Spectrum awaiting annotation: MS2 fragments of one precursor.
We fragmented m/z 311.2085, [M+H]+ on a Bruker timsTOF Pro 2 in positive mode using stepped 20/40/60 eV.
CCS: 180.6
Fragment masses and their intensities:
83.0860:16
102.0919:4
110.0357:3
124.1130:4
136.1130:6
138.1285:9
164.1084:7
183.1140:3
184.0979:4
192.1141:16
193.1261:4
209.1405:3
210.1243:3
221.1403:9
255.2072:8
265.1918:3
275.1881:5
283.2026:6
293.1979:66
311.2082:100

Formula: C15H26N4O3
Name: 1-(cyclopentylmethyl)-N-[3-hydroxy-2-(hydroxymethyl)-2-methylpropyl]-5-methyl-1H-1,2,3-triazole-4-carboxamide
Smiles: Cc1c(C(=O)NCC(C)(CO)CO)nnn1CC1CCCC1
